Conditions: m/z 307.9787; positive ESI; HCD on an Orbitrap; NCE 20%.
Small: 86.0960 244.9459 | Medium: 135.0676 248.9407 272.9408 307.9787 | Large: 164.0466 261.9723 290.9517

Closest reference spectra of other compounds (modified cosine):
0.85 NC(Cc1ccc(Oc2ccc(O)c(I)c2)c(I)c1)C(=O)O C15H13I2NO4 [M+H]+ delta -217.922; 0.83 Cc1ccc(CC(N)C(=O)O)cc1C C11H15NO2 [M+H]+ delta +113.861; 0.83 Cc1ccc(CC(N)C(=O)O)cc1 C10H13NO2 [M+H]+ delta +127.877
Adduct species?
[M+H]+
Deduce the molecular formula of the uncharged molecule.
C9H10INO3
Which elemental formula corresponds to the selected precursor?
C9H11INO3+
Mass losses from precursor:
H3N (ammonia) to 290.9517, CH2O2 (formic acid (or H2O + CO)) to 261.9723
What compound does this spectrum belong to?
3-Iodo-L-tyrosine
Structure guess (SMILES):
NC(Cc1ccc(O)c(I)c1)C(=O)O
Name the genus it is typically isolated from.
Homo
